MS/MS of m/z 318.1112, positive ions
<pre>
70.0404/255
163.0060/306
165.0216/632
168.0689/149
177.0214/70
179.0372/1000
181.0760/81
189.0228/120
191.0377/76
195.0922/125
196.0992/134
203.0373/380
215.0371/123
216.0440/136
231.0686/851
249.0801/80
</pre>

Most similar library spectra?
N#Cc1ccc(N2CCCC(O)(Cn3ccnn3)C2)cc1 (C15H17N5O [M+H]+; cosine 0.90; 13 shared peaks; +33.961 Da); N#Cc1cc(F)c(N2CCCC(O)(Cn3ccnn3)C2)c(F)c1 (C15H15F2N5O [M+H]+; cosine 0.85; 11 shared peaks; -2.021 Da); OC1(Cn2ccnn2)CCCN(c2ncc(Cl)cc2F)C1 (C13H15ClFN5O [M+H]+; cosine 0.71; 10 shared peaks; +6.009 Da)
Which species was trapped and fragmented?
[M+H]+
Uncharged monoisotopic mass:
317.1043
Which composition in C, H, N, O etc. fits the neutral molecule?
C15H16ClN5O
Which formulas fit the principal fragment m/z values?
231.0686 C13H12ClN2+; 203.0373 C11H8ClN2+; 179.0372 C9H8ClN2+; 165.0216 C8H6ClN2+; 163.0060 C8H4ClN2+
Structure, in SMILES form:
C1CN(c2ccc(C#N)c(Cl)c2)CC(O)(Cn2ccnn2)C1
Give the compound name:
2-chloro-4-{3-hydroxy-3-[(1H-1,2,3-triazol-1-yl)methyl]piperidin-1-yl}benzonitrile
MS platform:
Bruker timsTOF Pro 2
Which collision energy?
40 eV
Collision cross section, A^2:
179.4
